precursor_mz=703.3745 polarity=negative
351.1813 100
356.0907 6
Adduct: [2M-H]-
Formula: C20H24N4O2
Precursor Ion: C40H47N8O4-
Fragments: 351.1813 C20H23N4O2-
Instrument: Bruker timsTOF Pro 2
Collision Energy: 60 eV
Ccs: 275.9
